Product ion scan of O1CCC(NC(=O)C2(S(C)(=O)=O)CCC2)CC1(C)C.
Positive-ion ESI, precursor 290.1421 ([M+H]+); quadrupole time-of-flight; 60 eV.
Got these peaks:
strong (>30%): 71.050 [C4H7O+]
medium (5-30%): 67.054 [C5H7+] 95.086 [C7H11+] 77.040 [C6H5+] 99.045 [C5H7O2+] 124.079 81.034 [C5H5O+] 92.060 80.048 [C5H6N+] 108.082 [C7H10N+]
weak (<5%): 70.030 [C3H4NO+] 108.060
CCS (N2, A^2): 160.3
